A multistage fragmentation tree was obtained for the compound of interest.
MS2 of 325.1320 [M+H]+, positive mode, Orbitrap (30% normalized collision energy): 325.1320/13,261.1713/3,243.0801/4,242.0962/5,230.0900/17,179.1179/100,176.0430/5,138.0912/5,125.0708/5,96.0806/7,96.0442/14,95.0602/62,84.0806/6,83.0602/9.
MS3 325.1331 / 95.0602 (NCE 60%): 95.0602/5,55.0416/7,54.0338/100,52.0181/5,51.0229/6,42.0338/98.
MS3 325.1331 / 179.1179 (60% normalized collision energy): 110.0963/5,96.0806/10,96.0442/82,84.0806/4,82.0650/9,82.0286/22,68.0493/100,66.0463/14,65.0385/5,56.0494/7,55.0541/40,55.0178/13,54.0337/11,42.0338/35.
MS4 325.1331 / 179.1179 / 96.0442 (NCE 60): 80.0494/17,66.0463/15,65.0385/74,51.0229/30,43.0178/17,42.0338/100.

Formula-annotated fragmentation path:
C14H21N4O3S+, minus C9H14N2O3S gives C5H7N2+
C14H21N4O3S+, minus C4H6N2O2S gives C10H15N2O+, minus C5H9N gives C5H6NO+
- Suggest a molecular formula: C14H20N4O3S
- Give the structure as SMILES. Cc1cc(CN2CCC(S(=O)(=O)c3nccn3C)CC2)on1
